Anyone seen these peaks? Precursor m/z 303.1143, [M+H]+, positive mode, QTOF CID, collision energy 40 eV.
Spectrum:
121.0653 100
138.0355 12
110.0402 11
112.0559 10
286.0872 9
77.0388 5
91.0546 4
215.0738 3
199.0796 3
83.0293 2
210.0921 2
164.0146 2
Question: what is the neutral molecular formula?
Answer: C16H15FN2O3
Question: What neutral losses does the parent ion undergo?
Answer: H3N (ammonia) to 286.0872
Question: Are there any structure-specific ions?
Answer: 121.0653 = methoxybenzyl, 91.0546 = benzyl/tropylium, 77.0388 = phenyl
Question: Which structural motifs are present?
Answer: amide; methoxy; benzene ring; aryl fluoride
Question: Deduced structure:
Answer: COc1ccc(CC(=O)Nc2ccc(F)c(C(N)=O)c2)cc1
